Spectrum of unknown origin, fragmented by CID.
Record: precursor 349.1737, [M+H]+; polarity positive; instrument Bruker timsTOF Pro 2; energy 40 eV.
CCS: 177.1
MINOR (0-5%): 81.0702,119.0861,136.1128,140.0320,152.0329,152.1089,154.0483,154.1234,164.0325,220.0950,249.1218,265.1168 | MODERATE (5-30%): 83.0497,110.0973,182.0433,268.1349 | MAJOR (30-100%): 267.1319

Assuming [M+H]+, what neutral mass results? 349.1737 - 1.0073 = 348.1664 Da.
formula_candidates=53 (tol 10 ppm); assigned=C16H23F3N2O3; error=+1.0 ppm; rdbe=5
Assign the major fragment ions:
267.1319 C11H18F3N2O2+, loss of C5H6O
182.0433 C6H7F3NO2+, loss of C10H17NO
164.0325 C6H5F3NO+, loss of C10H19NO2
154.1234 C9H16NO+, loss of C7H8F3NO2
110.0973 C7H12N+, loss of C9H12F3NO3
83.0497 C5H7O+, loss of C11H17F3N2O2
Fragment-to-structure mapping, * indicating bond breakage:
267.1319 *N1CCC(C2OCCC2NC(=O)C(F)(F)F)CC1
182.0433 *C1OCCC1NC(=O)C(F)(F)F
83.0497 *C(=O)C1CC1C
So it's CC1CC1C(=O)N1CCC(C2OCCC2NC(=O)C(F)(F)F)CC1, which fits C16H23F3N2O3.
